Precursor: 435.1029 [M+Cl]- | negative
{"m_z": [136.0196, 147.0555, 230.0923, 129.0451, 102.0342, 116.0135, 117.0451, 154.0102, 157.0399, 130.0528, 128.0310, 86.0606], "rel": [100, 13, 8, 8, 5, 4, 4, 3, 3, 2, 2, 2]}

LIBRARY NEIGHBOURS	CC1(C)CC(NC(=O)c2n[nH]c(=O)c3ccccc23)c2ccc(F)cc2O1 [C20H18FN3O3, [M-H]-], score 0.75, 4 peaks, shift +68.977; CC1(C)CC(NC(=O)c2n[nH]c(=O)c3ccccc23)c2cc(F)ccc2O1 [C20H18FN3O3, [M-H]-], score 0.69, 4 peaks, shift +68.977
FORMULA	C20H18F2N4O3
FRAGMENTS	230.0923 C12H12N3O2-, 147.0555 C8H7N2O-, 129.0451 C8H5N2-, 117.0451 C7H5N2-, 116.0135 C7H2NO-, 102.0342 C7H4N-
NAME	N-(2,4-DIFLUOROPHENYL)-2-[3-(MORPHOLINE-4-CARBONYL)-1H-INDAZOL-1-YL]ACETAMIDE
SMILES	O=C(Cn1nc(C(=O)N2CCOCC2)c2ccccc21)Nc1ccc(F)cc1F
INSTRUMENT	Orbitrap ID-X
COLLISION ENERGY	60% (normalized)
